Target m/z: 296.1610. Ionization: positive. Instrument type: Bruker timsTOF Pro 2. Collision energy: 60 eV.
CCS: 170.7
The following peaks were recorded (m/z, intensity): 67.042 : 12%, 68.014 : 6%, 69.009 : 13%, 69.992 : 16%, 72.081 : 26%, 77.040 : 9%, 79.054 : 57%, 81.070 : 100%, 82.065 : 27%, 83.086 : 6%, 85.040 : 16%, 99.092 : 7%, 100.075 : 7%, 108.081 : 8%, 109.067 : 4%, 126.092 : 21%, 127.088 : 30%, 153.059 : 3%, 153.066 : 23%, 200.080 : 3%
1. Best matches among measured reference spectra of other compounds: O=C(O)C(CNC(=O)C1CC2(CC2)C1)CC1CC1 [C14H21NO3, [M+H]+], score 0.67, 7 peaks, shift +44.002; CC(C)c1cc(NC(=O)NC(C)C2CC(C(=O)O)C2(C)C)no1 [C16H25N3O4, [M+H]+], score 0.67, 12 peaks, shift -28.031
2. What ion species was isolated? [M+H]+
3. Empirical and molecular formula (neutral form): C14H21N3O4
4. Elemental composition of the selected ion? C14H22N3O4+
5. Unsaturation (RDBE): 6
6. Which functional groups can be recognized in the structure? carboxylic acid; urea
7. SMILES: CC(C)c1cc(NC(=O)NC2CCC(C(=O)O)CC2)no1
